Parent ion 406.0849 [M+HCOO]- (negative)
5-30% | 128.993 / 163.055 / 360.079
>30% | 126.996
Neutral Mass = 361.0863
Formula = C14H20ClN3O4S
Fragments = 360.079 C14H19ClN3O4S-; 163.055 C5H11N2O2S-; 126.996 C6H4ClO-
Groups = sulfonamide; urea; benzene ring; piperazine; aryl chloride
Name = N-[2-(3-chlorophenoxy)ethyl]-4-methanesulfonylpiperazine-1-carboxamide
Smiles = CS(=O)(=O)N1CCN(C(=O)NCCOc2cccc(Cl)c2)CC1
Instrument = Bruker timsTOF Pro 2
Collision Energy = 20 eV
Ccs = 193.1
